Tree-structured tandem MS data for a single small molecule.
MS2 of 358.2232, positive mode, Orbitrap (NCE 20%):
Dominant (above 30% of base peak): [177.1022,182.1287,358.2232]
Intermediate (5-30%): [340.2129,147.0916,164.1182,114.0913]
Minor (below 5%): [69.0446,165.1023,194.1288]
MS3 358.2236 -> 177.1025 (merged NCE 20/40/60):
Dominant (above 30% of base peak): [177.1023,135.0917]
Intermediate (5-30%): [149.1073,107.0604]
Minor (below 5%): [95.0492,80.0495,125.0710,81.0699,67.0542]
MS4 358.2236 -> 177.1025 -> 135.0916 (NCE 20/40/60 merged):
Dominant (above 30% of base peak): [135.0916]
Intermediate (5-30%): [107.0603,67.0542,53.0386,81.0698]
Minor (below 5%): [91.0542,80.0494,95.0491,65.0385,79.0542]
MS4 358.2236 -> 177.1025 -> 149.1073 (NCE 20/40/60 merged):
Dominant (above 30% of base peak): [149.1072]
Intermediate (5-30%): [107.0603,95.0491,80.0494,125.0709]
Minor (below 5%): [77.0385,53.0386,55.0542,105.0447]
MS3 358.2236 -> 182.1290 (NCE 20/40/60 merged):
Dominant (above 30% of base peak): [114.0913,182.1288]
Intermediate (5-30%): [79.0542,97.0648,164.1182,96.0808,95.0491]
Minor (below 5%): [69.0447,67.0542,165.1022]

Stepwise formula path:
C19H28N5O2+ -(C9H15N3O)-> C10H13N2O+ -(C2H2O)-> C8H11N2+
C19H28N5O2+ -(C9H15N3O)-> C10H13N2O+ -(CO)-> C9H13N2+
C19H28N5O2+ -(C10H12N2O)-> C9H16N3O+
1. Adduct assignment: [M+H]+
2. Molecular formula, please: C19H27N5O2
3. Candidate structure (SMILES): c1ccnn1CC1CC(O)C(NC(=O)CCc2n[nH]c3c2CCCC3)C1
